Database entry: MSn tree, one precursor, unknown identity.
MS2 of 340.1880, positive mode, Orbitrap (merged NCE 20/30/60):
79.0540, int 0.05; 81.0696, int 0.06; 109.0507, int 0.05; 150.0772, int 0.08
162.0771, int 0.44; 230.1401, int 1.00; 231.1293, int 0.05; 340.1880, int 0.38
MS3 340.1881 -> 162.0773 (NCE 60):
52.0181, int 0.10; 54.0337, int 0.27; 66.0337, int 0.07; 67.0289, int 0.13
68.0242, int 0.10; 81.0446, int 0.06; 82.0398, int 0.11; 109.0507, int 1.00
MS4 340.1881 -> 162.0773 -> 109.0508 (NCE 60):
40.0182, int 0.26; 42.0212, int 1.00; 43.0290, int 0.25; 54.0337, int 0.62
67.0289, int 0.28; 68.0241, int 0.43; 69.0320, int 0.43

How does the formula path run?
C17H22N7O+ -(C10H14N2O)-> C7H8N5+ -(C3H3N)-> C4H5N4+
Adduct: [M+H]+
Formula: C17H21N7O
Smiles: Cc1cc(OCC2CCN(c3cc(C)nc4ncnn34)CC2)ncn1
